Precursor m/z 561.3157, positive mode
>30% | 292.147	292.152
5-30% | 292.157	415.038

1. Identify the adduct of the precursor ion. [2M+Na]+
2. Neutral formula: C14H23NO4
3. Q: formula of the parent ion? C28H46N2NaO8+
4. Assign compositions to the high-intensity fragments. 292.152 C14H23NNaO4+
5. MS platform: Bruker timsTOF Pro 2
6. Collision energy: 20 eV
